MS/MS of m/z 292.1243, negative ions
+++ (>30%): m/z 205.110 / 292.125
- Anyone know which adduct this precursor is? [M-H]-
- Which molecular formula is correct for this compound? C13H19N5OS
- List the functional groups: pyrazole
- Assigned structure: CCc1nsc(NC2CCCOC2c2cnn(C)c2)n1
- Instrument: Bruker timsTOF Pro 2
- Which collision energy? 20 eV
- Collision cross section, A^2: 170.8
